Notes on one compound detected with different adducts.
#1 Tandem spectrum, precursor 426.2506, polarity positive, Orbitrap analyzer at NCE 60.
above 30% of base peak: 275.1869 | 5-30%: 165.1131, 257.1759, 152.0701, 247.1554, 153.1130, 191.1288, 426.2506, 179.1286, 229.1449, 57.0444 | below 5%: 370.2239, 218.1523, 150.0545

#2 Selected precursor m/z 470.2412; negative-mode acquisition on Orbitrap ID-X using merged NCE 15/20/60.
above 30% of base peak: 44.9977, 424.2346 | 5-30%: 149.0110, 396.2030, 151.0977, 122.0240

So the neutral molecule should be 425.2433 from 426.2506 as [M+H]+; 425.2430 from 470.2412 as [M+HCOO]-.
Question: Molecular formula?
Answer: C23H31N5O3
Question: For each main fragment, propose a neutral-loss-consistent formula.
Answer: from the [M+H]+ precursor, 275.1869 C15H23N4O+, 257.1759 C15H21N4+, 247.1554 C13H19N4O+, 165.1131 C8H13N4+, 152.0701 C8H10NO2+
Question: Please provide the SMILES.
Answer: CCCNc1cc(N2CCC(CCC(=O)Nc3ccc4c(c3)OCCO4)CC2)ncn1
